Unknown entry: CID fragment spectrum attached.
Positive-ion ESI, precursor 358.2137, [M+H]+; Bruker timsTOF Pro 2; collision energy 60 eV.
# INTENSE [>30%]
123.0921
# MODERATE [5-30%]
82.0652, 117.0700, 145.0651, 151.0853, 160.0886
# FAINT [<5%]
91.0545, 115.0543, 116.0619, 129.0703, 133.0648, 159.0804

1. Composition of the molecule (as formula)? C20H27N3O3
2. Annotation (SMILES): C1CCC(c2ccc(OC)c(OC)c2)N1C(=O)Cc1c(C)nn(C)c1C
